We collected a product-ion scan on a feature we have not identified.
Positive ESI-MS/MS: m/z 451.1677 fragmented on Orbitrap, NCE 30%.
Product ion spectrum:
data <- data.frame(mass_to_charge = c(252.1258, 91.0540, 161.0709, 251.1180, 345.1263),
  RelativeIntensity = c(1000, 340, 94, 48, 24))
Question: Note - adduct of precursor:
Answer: [M+H]+
Question: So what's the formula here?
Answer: C25H26N2O4S
Question: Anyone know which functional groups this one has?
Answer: lactam; aniline nitrogen; sulfonamide; benzene ring
Question: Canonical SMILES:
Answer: CCOc1ccc(C)cc1S(=O)(=O)Nc1ccc2c(c1)CCC(=O)N2Cc1ccccc1
